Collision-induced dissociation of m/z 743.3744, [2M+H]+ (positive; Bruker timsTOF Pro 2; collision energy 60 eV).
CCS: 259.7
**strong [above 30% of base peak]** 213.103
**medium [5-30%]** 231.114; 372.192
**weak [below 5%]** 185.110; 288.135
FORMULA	C20H25N3O4
PRECURSOR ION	C40H51N6O8+
SMILES	Cc1cc(C)n(Cc2cccc(C(=O)N(CC(=O)O)C3CCOCC3)c2)n1
